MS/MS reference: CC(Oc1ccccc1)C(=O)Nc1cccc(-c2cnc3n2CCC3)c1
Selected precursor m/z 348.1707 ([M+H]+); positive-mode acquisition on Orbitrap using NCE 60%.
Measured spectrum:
HIGH at m/z 199.110 [C12H13N3+]; 254.129 [C15H16N3O+].
MID at m/z 211.123; 212.131; 226.134 [C14H16N3+].
LOW at m/z 172.100 [C11H12N2+]; 226.097 [C13H12N3O+]; 239.105.
